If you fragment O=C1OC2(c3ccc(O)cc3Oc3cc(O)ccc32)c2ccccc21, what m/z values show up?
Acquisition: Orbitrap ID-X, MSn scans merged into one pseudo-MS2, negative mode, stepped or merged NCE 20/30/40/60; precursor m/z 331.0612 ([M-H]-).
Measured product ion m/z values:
Intense, 30-100%: [285.055 [C19H9O3-] / 286.062 [C19H10O3-] / 287.070 [C19H11O3-] / 331.060 [C20H11O5-]]
Moderate, 5-30%: [243.081 [C18H11O-] / 259.075 [C18H11O2-]]
Faint, 0-5%: [41.003 [C2HO-] / 241.065 [C18H9O-] / 258.068 [C18H10O2-]]
